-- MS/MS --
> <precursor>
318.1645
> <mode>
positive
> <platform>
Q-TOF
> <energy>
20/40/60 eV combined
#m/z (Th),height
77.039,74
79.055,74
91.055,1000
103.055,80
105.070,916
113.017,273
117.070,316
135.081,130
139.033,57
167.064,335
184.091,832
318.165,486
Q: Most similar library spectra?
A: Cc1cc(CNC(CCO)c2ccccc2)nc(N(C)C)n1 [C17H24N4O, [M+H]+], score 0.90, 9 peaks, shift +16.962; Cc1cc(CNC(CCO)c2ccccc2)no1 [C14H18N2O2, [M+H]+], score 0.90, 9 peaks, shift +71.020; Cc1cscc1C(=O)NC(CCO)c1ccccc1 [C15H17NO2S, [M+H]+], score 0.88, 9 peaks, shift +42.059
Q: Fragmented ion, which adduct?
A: [M+H]+
Q: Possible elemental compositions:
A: C12H26F2NO4P (+1.5 ppm), C17H23N3OS (+3.3 ppm), C16H22F3NO2 (-9.6 ppm); 31 CHNOPSFCl formulas within 10 ppm
Q: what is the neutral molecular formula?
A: C17H23N3OS
Q: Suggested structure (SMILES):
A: OCCC(NC1CCN(c2nccs2)CC1)c1ccccc1
